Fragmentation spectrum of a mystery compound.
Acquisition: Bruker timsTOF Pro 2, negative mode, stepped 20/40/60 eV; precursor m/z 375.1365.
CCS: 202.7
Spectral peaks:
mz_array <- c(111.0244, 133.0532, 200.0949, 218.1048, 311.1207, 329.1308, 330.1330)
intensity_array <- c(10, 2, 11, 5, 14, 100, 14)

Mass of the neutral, [M+HCOO]- basis: 375.1365 - 44.9982 = 330.1383 Da
Mass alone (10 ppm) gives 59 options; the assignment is C18H19FN2O3, error +1.0 ppm, RDBE 10.
Peak-by-peak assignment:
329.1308 C18H18FN2O3-, loss of formic acid from the adduct (CH2O2)
311.1207 C18H16FN2O2-, loss of CH4O3
This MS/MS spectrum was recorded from NC(=O)CCCNC(=O)c1cccc(COc2cccc(F)c2)c1, which has the formula C18H19FN2O3.
